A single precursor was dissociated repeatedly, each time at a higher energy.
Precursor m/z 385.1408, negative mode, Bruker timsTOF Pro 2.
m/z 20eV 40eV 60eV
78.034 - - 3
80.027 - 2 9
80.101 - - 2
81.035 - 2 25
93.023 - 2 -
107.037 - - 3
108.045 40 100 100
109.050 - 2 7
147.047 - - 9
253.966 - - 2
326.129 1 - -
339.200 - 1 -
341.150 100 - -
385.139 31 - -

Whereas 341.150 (C19H21N2O4-) is the most intense fragment under gentle conditions, 108.045 (C6H6NO-) prevails under harsh ones.
adduct	[M-H]-
formula	C20H22N2O6
smiles	COc1cc2c(cc1OC)C(CC(=O)O)N(C(=O)c1cccc(=O)n1C)CC2
